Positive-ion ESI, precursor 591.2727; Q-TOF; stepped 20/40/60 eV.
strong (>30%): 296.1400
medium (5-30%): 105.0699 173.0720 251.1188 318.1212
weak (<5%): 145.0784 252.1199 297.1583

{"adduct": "[2M+H]+", "fragments": "296.1400 C17H18N3O2+, 173.0720 C10H9N2O+, 105.0699 C8H9+", "formula": "C17H17N3O2", "rdbe": "11", "groups": "benzene ring", "smiles": "Cc1ccc(Cc2noc(-c3noc4c3CCCC4)n2)cc1"}
